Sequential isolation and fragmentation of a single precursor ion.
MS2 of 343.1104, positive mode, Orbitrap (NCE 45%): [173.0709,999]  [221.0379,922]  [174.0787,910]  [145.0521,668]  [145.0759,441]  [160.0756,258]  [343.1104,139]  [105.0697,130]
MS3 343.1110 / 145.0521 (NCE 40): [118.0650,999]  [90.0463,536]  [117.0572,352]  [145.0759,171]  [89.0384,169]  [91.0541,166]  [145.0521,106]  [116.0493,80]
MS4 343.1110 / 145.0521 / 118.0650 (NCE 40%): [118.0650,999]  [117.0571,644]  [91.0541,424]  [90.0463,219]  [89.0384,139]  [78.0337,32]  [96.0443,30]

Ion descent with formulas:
C18H19N2O3S+, minus C9H12NO2S gives C9H7NO+
ADDUCT: [M+H]+
FORMULA: C18H18N2O3S
SMILES: Cc1cccc(CS(=O)(=O)NCc2ccc(-c3ccco3)nc2)c1
